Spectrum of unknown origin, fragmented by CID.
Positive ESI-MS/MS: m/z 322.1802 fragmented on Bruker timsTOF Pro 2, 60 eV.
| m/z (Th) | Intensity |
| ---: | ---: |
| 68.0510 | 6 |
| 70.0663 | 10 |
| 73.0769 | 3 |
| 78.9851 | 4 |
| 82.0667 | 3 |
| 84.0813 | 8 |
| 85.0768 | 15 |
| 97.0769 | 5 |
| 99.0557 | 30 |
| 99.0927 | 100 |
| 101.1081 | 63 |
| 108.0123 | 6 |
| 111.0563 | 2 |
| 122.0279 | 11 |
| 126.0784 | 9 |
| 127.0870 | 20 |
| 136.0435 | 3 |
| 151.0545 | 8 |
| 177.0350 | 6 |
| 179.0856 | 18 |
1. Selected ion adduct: [M+H]+
2. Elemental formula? C13H27N3O4S
3. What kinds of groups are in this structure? methoxy; sulfonamide; urea
4. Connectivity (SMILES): CCC(C)(CNC(=O)N1CCCN(S(C)(=O)=O)CC1)OC
